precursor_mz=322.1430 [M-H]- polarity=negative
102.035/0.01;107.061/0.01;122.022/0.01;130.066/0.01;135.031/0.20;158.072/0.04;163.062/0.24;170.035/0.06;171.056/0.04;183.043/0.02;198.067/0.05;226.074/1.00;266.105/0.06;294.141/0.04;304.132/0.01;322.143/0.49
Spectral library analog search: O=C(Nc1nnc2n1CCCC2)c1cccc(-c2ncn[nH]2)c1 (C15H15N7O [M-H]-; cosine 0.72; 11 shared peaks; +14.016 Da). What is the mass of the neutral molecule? 323.1495. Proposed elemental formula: C16H17N7O. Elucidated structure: Cn1cnc(-c2ccc(C(=O)Nc3nnc4n3CCCC4)cc2)n1. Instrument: Bruker timsTOF Pro 2. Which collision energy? 40 eV. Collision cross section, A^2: 190.9.
